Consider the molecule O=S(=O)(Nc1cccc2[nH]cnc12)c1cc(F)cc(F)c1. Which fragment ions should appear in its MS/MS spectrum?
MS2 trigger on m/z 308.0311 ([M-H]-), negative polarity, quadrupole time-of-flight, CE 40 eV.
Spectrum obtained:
93.015:17 113.021:100 129.016:3 176.983:28 204.057:2 244.070:5
CCS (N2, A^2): 159.5
